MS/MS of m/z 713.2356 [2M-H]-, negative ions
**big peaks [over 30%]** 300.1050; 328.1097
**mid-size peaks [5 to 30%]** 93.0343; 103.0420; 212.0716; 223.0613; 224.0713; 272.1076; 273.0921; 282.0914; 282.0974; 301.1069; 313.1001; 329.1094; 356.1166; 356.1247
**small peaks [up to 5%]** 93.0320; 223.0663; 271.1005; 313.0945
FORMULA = C20H15N5O2
FRAGMENTS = 356.1166 C20H14N5O2-, 272.1076 C19H14NO-, 212.0716 C13H10NO2-
SMILES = O=C(Nc1cccc(-c2nnn[nH]2)c1)c1cccc(Oc2ccccc2)c1
NAME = 3-phenoxy-N-[3-(1H-1,2,3,4-tetrazol-5-yl)phenyl]benzamide
INSTRUMENT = Bruker timsTOF Pro 2
COLLISION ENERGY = 60 eV
CCS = 277.4
